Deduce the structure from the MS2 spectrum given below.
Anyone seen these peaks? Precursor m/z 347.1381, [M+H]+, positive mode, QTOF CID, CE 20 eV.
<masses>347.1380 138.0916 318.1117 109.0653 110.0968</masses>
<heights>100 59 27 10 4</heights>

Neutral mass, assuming [M+H]+: 347.1381 - 1.0073 = 346.1308 Da.
Formula: C16H18F4N2O2, +1.1 ppm, RDBE 7 (one of 77 candidates at 10 ppm).
Explained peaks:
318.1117 C15H16F4NO2+, loss of CH3N
138.0916 C8H12NO+, loss of C8H7F4NO
110.0968 C7H12N+, loss of C9H7F4NO2
109.0653 C7H9O+, loss of C9H10F4N2O
Substructure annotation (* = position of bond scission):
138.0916 *C(=O)C1CC12CCNCC2
110.0968 *C1CC12CCNCC2
On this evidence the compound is N-[4-fluoro-2-(2,2,2-trifluoroethoxy)phenyl]-6-azaspiro[2.5]octane-1-carboxamide (C16H18F4N2O2), SMILES O(CC(F)(F)F)c1cc(F)ccc1NC(=O)C1CC12CCNCC2.
